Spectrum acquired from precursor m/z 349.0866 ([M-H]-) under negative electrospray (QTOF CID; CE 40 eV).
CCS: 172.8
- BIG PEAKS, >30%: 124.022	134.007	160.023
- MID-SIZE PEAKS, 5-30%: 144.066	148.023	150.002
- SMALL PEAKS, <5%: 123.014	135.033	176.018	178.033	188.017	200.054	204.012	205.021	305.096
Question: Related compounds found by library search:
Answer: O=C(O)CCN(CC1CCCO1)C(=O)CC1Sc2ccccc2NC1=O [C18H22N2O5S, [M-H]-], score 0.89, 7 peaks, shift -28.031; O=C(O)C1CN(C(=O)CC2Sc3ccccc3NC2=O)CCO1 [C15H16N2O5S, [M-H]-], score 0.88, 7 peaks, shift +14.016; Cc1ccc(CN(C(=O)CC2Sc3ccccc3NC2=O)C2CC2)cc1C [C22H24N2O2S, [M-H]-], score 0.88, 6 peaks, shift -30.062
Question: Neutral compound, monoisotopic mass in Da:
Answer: 350.0936
Question: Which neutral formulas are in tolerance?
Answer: C11H17Cl2FN8 (+0.4 ppm), C16H18N2O5S (+0.7 ppm), C11H25Cl2N2O4P (+2.8 ppm), C22H13F3O (+5.8 ppm); 111 CHNOPSFCl formulas within 10 ppm
Question: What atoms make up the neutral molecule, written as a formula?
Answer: C16H18N2O5S
Question: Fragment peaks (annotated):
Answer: 160.023 C9H6NS-; 134.007 C7H4NS-; 124.022 C6H6NS-
Question: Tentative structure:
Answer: S1c2ccccc2NC(=O)C1CC(=O)N1CCOC(CC(=O)O)C1
